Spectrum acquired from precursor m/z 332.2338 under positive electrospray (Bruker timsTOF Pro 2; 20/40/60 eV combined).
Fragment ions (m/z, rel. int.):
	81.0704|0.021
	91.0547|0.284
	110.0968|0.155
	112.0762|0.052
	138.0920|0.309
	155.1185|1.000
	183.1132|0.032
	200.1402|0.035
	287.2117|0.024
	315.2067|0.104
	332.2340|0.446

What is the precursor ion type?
[M+H]+
Proposed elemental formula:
C19H29N3O2
Proposed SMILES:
CCCC(NC(=O)C(C)N1CCC(C(N)=O)CC1)c1ccccc1
Library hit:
1-{1-[(1-phenylbutyl)carbamoyl]ethyl}piperidine-4-carboxamide
